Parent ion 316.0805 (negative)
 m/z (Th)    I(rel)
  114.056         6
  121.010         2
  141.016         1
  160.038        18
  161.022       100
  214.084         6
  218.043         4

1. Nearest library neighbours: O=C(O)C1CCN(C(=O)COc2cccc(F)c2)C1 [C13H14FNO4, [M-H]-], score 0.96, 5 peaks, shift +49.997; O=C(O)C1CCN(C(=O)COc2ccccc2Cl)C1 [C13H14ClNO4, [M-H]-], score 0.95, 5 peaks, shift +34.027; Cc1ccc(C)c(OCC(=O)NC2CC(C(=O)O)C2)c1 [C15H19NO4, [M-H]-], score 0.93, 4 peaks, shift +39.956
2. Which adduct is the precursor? [M-H]-
3. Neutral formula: C14H14F3NO4
4. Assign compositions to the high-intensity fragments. 218.043 C9H7F3NO2-; 214.084 C11H11F3N-; 161.022 C7H4F3O-; 114.056 C5H8NO2-
5. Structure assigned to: 1-{2-[3-(trifluoromethyl)phenoxy]acetyl}pyrrolidine-3-carboxylic acid
6. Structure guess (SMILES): O=C(O)C1CCN(C(=O)COc2cccc(C(F)(F)F)c2)C1
7. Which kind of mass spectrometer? Bruker timsTOF Pro 2
8. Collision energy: 40 eV
9. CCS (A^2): 180.1
